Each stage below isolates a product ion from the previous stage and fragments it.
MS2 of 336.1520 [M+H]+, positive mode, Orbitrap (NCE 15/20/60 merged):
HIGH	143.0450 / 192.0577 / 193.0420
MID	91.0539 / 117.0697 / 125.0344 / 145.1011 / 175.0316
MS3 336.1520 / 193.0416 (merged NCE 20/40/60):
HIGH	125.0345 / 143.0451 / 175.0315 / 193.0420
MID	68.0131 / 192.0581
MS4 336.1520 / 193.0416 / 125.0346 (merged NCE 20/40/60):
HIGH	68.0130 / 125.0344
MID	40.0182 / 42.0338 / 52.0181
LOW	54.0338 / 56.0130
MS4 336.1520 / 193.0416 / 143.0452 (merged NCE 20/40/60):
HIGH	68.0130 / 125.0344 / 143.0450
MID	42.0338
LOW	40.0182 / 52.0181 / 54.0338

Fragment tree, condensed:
C17H20F2N3O2+, minus C8H14FN gives C9H6FN2O2+, minus C4HF gives C5H5N2O2+
Write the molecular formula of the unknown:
C17H19F2N3O2
Structure, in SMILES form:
Cn1nc(C(=O)NC2(C)CCCc3ccccc32)cc1OC(F)F
